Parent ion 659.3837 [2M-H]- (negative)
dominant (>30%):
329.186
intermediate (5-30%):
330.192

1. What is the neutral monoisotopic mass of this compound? 330.1943
2. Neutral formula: C19H26N2O3
3. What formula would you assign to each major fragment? 329.186 C19H25N2O3-
4. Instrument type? Bruker timsTOF Pro 2
5. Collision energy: 20 eV
6. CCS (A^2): 253.0
